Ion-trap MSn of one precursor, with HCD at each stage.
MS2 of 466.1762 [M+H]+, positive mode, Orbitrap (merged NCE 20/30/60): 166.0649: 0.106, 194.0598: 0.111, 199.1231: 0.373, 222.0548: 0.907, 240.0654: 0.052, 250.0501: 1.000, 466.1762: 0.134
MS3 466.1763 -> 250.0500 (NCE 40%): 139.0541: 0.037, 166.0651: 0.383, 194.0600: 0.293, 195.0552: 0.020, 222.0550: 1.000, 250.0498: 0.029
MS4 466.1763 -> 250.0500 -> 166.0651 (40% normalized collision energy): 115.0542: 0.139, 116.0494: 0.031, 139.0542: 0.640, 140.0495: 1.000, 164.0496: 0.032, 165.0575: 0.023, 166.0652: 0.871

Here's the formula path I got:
C28H24N3O4+ -(C13H16N2O)-> C15H8NO3+ -(C3O3)-> C12H8N+
Formula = C28H23N3O4
Smiles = O=C1Nc2ccccc2C1C1CCN(C(=O)c2cccc(N3C(=O)c4ccccc4C3=O)c2)CC1
